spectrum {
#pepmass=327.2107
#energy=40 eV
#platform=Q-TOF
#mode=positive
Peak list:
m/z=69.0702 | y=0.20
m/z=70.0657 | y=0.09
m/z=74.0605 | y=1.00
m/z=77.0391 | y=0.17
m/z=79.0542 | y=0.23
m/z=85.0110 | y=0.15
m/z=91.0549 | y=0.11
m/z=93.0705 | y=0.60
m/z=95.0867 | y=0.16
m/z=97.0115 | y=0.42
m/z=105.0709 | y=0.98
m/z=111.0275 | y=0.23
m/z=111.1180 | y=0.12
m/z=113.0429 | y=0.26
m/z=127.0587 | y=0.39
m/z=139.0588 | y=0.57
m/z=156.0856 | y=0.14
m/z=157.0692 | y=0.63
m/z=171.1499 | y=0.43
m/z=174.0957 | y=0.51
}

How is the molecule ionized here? [M+H]+. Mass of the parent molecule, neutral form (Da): 326.2028. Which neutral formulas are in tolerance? C25H26 (-0.1 ppm), C10H30N8S2 (-0.2 ppm), C17H30N2O2S (+1.9 ppm); 24 CHNOPSFCl formulas within 10 ppm. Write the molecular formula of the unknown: C17H30N2O2S. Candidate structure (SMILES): O=C(NC1CCCCCCC1)NC1CCOC2(CCSC2)C1.
